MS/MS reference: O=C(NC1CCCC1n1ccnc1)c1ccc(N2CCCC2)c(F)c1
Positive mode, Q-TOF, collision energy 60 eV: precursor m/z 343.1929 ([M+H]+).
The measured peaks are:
m/z:95.030; I:6; ion:C6H4F+
m/z:109.046; I:11; ion:C7H6F+
m/z:115.055; I:4
m/z:116.051; I:9
m/z:122.041; I:40; ion:C7H5FN+
m/z:136.056; I:6; ion:C8H7FN+
m/z:144.082; I:6
m/z:150.036; I:4; ion:C8H5FNO+
m/z:162.072; I:5; ion:C10H9FN+
m/z:164.088; I:100; ion:C10H11FN+
m/z:192.083; I:87; ion:C11H11FNO+
